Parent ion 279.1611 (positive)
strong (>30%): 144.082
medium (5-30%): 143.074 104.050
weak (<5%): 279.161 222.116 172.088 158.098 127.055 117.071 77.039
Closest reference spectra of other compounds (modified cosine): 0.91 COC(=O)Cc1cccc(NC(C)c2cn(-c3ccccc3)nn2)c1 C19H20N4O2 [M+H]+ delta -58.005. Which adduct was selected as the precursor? [M+H]+. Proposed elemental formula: C17H18N4. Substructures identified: aniline nitrogen, benzene ring. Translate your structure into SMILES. Cc1cccc(NC(C)c2cn(-c3ccccc3)nn2)c1. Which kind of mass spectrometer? Bruker timsTOF Pro 2. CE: 20 eV. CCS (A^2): 169.8.
